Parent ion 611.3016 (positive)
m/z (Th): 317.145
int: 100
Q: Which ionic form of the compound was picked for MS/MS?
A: [2M+Na]+
Q: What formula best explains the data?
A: C13H21F3N2O2
Q: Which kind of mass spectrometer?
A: Bruker timsTOF Pro 2
Q: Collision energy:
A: 20 eV
Q: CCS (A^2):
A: 236.5
